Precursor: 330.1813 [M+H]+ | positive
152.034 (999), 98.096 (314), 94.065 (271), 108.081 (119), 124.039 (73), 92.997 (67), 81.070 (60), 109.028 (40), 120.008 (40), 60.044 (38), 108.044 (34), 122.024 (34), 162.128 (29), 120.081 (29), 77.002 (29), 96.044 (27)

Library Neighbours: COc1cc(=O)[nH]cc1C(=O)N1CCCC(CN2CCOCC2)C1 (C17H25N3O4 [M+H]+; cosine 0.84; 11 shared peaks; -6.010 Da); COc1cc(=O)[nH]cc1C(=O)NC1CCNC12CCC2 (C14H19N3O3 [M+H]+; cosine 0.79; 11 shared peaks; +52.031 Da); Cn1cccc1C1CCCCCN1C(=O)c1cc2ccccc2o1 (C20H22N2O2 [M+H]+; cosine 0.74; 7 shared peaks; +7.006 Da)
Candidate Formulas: C9H25FN7O3P (-0.1 ppm), C18H23N3O3 (+0.2 ppm), C11H23N9OS (-1.8 ppm), C10H27N5O5S (+2.2 ppm), C12H29Cl2N5O (-2.7 ppm); 18 CHNOPSFCl formulas within 5 ppm
Formula: C18H23N3O3
Fragments: 152.034 C7H6NO3+; 124.039 C6H6NO2+; 109.028 C6H5O2+; 108.081 C7H10N+; 98.096 C6H12N+; 94.065 C6H8N+; 92.997 C5HO2+; 81.070 C6H9+
Smiles: COc1cc(=O)[nH]cc1C(=O)N1CCCCCC1c1cccn1C
Instrument: Orbitrap ID-X
Collision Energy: 60% (normalized)
